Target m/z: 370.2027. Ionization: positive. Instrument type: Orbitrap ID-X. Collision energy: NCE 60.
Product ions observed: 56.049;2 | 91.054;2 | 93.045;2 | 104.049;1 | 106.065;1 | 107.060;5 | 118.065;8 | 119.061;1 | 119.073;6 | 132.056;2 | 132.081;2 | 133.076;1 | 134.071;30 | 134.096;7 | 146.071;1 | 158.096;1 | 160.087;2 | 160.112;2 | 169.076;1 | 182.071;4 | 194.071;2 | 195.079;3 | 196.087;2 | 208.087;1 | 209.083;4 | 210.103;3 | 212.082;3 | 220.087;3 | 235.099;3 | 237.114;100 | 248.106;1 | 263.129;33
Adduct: [M+H]+
Candidate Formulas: C23H23N5 (+0.2 ppm), C20H24FN5O (-2.9 ppm), C14H29ClFN5O3 (+3.1 ppm); 23 CHNOPSFCl formulas within 5 ppm
Formula: C23H23N5
Precursor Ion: C23H24N5+
Rdbe: 15
Smiles: C1CN(c2nccn3nc(-c4ccccc4)cc23)CCN1c1ccccc1C
Name: 1-(2-METHYLPHENYL)-4-{2-PHENYLPYRAZOLO[1,5-A]PYRAZIN-4-YL}PIPERAZINE
